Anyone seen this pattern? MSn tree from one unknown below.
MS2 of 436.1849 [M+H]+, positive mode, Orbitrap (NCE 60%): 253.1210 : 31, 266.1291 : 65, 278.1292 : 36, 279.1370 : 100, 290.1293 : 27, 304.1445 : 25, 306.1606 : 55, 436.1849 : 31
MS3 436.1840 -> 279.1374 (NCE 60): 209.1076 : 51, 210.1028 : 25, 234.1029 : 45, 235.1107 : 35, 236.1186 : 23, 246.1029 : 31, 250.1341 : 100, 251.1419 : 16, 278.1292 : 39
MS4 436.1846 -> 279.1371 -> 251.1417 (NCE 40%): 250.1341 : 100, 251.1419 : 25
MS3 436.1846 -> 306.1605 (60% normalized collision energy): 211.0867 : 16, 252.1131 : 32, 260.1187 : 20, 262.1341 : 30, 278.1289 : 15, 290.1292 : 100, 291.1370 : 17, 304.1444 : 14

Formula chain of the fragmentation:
C22H25F3N3O3+ -(C3H5F3O2)-> C19H20N3O+
Molecular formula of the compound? C22H24F3N3O3. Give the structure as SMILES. Cc1cc(-c2ccc3nc(C4CCOCC4)n(CCOC(F)(F)F)c3c2)cn(C)c1=O.
